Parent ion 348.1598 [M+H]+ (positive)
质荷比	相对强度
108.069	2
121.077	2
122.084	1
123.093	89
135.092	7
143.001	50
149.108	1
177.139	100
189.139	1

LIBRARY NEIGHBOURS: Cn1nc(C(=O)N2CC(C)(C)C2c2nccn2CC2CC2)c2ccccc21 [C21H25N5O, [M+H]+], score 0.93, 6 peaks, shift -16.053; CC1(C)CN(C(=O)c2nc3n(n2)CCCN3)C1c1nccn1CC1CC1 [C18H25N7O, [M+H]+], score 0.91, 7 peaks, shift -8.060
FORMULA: C17H22ClN5O
FRAGMENTS: 177.139 C11H17N2+; 143.001 C5H4ClN2O+; 135.092 C8H11N2+; 123.093 C7H11N2+
GROUPS: amide, imidazole, pyrazole, aryl chloride
NAME: 4-chloro-3-{2-[1-(cyclopropylmethyl)-1H-imidazol-2-yl]-3,3-dimethylazetidine-1-carbonyl}-1-methyl-1H-pyrazole
SMILES: Cn1cc(Cl)c(C(=O)N2CC(C)(C)C2c2nccn2CC2CC2)n1
INSTRUMENT: Bruker timsTOF Pro 2
COLLISION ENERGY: 40 eV
CCS: 184.8
